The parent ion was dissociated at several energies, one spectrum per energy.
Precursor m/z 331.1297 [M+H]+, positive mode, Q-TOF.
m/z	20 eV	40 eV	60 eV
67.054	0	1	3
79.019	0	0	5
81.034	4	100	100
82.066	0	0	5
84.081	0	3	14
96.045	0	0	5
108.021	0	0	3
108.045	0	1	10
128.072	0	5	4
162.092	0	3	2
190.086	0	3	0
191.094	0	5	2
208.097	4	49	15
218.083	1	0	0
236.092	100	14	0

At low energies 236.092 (C12H14NO4+) dominates the spectrum; 81.034 (C5H5O+) does so at high energies.
{"fragments": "236.092 C12H14NO4+; 208.097 C11H14NO3+; 108.045 C6H6NO+; 84.081 C5H10N+; 81.034 C5H5O+", "formula": "C17H18N2O5", "smiles": "O=C(O)C1CCCN(C(=O)c2ccc(Cn3ccccc3=O)o2)C1"}
